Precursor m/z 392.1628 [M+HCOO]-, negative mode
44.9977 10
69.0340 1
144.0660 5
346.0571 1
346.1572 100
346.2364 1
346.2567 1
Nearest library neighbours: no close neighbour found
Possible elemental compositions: C18H22FN3O3 (+0.2 ppm), C16H24F3N3S (+0.8 ppm), C13H25F4N3OS (-2.4 ppm), C12H28Cl2FN5O (-2.6 ppm), C12H23FN7O2P (+3.2 ppm); 24 CHNOPSFCl formulas within 5 ppm
Elemental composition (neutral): C18H22FN3O3
Fragment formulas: 346.1572 C18H21FN3O3-; 144.0660 C6H10NO3-
RDBE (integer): 9
Resolved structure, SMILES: Cc1c(C(C)NC(=O)C2(O)CCOCC2)cnn1-c1ccc(F)cc1
MS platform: Orbitrap ID-X
CE: 20% (normalized)
